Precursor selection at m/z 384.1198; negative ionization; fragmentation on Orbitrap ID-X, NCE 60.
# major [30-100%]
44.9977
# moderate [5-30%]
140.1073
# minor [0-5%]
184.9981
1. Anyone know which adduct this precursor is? [M+HCOO]-
2. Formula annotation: C16H19F2N3OS
3. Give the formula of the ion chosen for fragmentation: C17H20F2N3O3S-
4. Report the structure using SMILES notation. CC(C)(C)NC(=O)C1CCN(c2nc3c(F)cc(F)cc3s2)C1
